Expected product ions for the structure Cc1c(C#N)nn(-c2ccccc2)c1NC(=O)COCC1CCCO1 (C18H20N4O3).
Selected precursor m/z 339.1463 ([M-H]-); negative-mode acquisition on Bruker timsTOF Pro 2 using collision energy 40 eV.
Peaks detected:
| m/z | rel. int. | ion |
|---|---|---|
| 131.036 | 28 | C6H3N4- |
| 143.036 | 4 | C7H3N4- |
| 143.061 | 4 |  |
| 147.031 | 21 | C6H3N4O- |
| 170.072 | 14 | C10H8N3- |
| 195.065 | 6 |  |
| 196.073 | 14 |  |
| 197.083 | 45 | C11H9N4- |
| 198.067 | 5 | C11H8N3O- |
| 209.059 | 3 |  |
| 221.082 | 5 | C13H9N4- |
| 223.062 | 19 | C12H7N4O- |
| 236.070 | 20 |  |
| 245.104 | 4 | C12H13N4O2- |
| 255.089 | 3 | C13H11N4O2- |
| 339.147 | 100 | C18H19N4O3- |
